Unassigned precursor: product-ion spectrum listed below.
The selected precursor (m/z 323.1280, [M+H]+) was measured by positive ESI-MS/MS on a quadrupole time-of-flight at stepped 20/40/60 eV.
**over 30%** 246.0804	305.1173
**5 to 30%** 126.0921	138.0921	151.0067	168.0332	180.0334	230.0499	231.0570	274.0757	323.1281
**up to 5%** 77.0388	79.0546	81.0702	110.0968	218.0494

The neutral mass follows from [M+H]+ as 323.1280 - 1.0073 = 322.1207 Da.
The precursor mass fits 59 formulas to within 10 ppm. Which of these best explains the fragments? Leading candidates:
C10H16F2N6O4 +1.9 ppm, 94%
C12H22N2O6S +2.7 ppm, 97%
C15H19ClN4O2 +3.3 ppm, 97%
C14H19N4O3P +3.9 ppm, 97%
C13H15FN6O3 +5.5 ppm, 97%
Fragment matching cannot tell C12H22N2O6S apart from C15H19ClN4O2; the correct formula is C15H19ClN4O2 (+3.3 ppm, RDBE 8).
Subformula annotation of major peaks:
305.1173 C15H18ClN4O+, loss of water (H2O)
246.0804 C13H13ClN3+, loss of C2H7NO2
230.0499 C12H9ClN3+, loss of C3H11NO2
180.0334 C8H7ClN3+, loss of C7H13NO2
138.0921 C8H12NO+, loss of C7H8ClN3O
The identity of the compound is CNC(=O)CC1(O)CCCN(c2ncc(Cl)c(C)c2C#N)C1, formula C15H19ClN4O2.
